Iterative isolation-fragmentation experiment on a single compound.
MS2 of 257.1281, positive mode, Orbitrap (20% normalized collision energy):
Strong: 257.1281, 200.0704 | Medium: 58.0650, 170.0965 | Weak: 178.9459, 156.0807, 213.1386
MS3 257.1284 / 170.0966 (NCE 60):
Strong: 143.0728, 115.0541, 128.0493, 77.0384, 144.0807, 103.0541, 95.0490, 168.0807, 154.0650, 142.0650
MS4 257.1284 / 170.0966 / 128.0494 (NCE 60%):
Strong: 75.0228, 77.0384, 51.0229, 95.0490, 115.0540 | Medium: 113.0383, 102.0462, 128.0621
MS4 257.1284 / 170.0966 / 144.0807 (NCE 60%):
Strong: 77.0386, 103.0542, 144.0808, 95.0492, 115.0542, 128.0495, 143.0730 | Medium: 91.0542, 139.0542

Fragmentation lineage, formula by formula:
C15H17N2O2+, minus C3H5NO2 gives C12H12N+, minus C3H6 gives C9H6N+
C15H17N2O2+, minus C3H5NO2 gives C12H12N+, minus C2H2 gives C10H10N+
Precursor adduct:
[M+H]+
Which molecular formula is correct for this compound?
C15H16N2O2
Enter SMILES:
CCN1CCc2nc3ccccc3c(C(=O)O)c2C1
